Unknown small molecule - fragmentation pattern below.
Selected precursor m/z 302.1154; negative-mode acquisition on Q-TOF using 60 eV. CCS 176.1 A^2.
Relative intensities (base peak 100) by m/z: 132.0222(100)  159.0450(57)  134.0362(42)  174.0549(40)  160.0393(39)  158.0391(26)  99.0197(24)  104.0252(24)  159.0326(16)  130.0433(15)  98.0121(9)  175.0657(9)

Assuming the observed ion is [M-H]-, M is 302.1154 + 1.0073 = 303.1227 Da.
Within 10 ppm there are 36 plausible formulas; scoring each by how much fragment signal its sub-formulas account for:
C15H17N3O4 +2.5 ppm, 100%
C10H18ClN7O2 +5.4 ppm, 96%
C9H18N7O3P +5.9 ppm, 100%
C12H21N3O4S -8.6 ppm, 100%
C10H15F2N7O2 -9.4 ppm, 100%
Fragment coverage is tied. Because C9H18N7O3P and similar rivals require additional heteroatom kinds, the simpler C15H17N3O4 is chosen (+2.5 ppm; RDBE 9).
Subformula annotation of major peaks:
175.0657 C10H9NO2-, loss of C5H7N2O2
174.0549 C10H8NO2-, loss of C5H8N2O2
159.0450 C10H7O2-, loss of C5H9N3O2
104.0252 C5H2N3-, loss of C10H14O4
99.0197 C3H3N2O2-, loss of C12H13NO2
98.0121 C3H2N2O2-, loss of C12H14NO2
We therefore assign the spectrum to COc1cccc2cc(C(C)NC(=O)C3CNC(=O)N3)oc12, a compound of formula C15H17N3O4.
The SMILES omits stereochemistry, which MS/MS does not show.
